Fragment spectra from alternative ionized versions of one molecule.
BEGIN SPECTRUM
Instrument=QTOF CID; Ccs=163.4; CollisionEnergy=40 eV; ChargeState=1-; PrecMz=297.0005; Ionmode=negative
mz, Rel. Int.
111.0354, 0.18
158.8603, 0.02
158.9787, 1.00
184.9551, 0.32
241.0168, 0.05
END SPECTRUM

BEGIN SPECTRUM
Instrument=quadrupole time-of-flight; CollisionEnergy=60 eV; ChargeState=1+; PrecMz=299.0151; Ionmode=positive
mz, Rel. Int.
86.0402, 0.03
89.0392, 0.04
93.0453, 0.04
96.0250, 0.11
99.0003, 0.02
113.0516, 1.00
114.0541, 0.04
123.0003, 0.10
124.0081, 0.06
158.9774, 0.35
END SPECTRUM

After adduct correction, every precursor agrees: 298.0078 from 297.0005 as [M-H]-, 298.0078 from 299.0151 as [M+H]+.
1. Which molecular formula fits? C13H9Cl2FN2O
2. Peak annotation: from the [M-H]- precursor, 241.0168 C13H6ClN2O-, 184.9551 C8H3Cl2O-, 111.0354 C5H4FN2-
3. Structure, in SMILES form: O=C(Cc1cc(Cl)ccc1Cl)Nc1ccncc1F
